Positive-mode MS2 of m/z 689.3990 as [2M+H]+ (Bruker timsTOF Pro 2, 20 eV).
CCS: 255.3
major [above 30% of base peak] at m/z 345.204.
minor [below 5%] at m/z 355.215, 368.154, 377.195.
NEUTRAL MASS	344.1961
FORMULA	C17H24N6O2
FRAGMENTS	345.204 C17H25N6O2+
